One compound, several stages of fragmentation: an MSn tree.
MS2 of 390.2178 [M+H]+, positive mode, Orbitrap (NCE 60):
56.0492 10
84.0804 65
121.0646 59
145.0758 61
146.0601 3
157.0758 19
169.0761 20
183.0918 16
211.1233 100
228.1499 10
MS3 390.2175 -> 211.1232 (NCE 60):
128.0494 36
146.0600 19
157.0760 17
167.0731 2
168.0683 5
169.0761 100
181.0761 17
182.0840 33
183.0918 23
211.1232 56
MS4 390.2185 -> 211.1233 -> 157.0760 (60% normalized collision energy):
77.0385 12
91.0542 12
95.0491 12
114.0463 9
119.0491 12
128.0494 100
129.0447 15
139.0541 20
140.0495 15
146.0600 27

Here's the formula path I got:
C24H28N3O2+ -(C10H13NO2)-> C14H15N2+ -(C4H6)-> C10H9N2+
Q: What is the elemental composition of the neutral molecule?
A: C24H27N3O2
Q: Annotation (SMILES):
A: COc1ccc(CCC(=O)N(c2nccc3ccccc23)C2CCCNC2)cc1
Q: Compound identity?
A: R-IMPP
